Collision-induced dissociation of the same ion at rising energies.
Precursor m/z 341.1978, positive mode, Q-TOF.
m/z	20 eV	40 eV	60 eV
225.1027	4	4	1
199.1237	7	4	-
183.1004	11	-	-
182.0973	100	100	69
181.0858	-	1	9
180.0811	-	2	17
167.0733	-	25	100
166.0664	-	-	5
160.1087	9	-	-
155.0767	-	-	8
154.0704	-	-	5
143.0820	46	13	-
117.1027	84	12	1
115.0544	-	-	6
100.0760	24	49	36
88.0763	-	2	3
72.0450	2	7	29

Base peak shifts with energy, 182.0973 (C13H12N+) first, then 167.0733 (C12H9N+) at the top of the ramp.
{"adduct": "[M+H]+", "fragments": "182.0973 C13H12N+; 180.0811 C13H10N+; 167.0733 C12H9N+; 143.0820 C6H11N2O2+; 117.1027 C5H13N2O+; 100.0760 C5H10NO+; 72.0450 C3H6NO+", "formula": "C19H24N4O2", "smiles": "CC(NC(=O)NCCC(=O)N(C)C)c1ccc(-c2cccnc2)cc1"}
